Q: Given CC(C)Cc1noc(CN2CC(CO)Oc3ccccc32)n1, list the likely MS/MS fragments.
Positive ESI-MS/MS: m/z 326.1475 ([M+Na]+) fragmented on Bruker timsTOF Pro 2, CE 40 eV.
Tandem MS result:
TALL (> 30 %) | 122.0610 [C7H8NO+],147.0685 [C9H9NO+],178.0864 [C10H12NO2+]
MEDIUM (5–30 %) | 94.0643 [C6H8N+]
SHORT (≤ 5 %) | 77.0396 [C6H5+],93.0589 [C6H7N+],134.0593 [C8H8NO+],148.0761 [C9H10NO+],150.0914 [C9H12NO+],160.0716,161.0611 [C10H9O2+]
Collision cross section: 173.8
